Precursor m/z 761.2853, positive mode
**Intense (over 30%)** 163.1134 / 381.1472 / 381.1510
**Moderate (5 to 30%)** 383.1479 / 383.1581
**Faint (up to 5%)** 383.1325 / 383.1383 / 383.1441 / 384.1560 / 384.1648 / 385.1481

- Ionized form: [2M+H]+
- Monoisotopic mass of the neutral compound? 380.1406
- Neutral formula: C18H24N2O5S
- Which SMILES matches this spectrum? CCCOc1ccc(CNC(=O)c2cc(S(=O)(=O)NC)oc2C)c(C)c1
- MS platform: Bruker timsTOF Pro 2
- Which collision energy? 20 eV
- CCS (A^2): 284.8
